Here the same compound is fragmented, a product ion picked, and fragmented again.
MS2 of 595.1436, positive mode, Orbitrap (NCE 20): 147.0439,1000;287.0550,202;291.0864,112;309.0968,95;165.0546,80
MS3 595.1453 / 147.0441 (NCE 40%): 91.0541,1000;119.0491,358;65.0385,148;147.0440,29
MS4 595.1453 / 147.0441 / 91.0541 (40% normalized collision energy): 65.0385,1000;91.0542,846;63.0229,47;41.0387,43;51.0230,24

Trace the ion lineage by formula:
C30H27O13+, minus C21H20O11 gives C9H7O2+, minus C2O2 gives C7H7+
How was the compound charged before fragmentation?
[M+H]+
Empirical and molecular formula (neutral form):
C30H26O13
So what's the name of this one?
Tiliroside
Proposed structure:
O=C(C=Cc1ccc(O)cc1)OCC1OC(Oc2c(-c3ccc(O)cc3)oc3cc(O)cc(O)c3c2=O)C(O)C(O)C1O
